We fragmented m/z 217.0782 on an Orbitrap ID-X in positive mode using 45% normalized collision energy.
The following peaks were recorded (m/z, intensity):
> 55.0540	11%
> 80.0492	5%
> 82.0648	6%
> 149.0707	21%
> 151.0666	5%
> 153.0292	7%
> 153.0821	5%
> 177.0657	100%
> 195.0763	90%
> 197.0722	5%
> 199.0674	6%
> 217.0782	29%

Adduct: [M+H]+
Fragments: 199.0674 C9H9F2N2O+, 197.0722 C9H10FN2O2+, 177.0657 C9H9N2O2+, 153.0821 C8H10FN2+, 151.0666 C8H8FN2+, 149.0707 C8H9N2O+, 55.0540 C4H7+
Formula: C9H10F2N2O2
Groups: carboxylic acid; imidazole
Smiles: O=C(O)c1c(C(F)F)nc2n1CCCC2
